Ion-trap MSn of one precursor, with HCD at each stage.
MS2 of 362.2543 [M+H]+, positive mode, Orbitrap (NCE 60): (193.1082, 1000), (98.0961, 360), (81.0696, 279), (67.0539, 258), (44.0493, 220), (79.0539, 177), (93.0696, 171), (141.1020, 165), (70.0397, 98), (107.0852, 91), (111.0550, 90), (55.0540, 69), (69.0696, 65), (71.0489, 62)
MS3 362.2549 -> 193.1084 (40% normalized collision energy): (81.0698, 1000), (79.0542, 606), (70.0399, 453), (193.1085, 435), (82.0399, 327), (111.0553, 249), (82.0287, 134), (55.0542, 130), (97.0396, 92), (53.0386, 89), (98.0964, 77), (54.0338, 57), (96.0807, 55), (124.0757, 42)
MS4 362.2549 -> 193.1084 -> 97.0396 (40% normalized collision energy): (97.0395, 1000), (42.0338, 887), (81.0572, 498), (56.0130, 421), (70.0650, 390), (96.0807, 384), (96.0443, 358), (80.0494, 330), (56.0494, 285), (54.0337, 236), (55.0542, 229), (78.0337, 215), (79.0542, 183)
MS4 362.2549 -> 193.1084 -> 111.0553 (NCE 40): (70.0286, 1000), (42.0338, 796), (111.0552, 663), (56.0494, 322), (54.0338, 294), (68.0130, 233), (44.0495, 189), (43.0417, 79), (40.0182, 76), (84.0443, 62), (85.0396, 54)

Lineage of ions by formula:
C19H32N5O2+ -(C10H19NO)-> C9H13N4O+ -(C5H8N2)-> C4H5N2O+
C19H32N5O2+ -(C10H19NO)-> C9H13N4O+ -(C4H6N2)-> C5H7N2O+
1. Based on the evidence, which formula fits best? C19H31N5O2
2. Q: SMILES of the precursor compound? O=C(NC1CCOC2(CCCCC2)C1)N1CCCC(Cn2ccnn2)C1
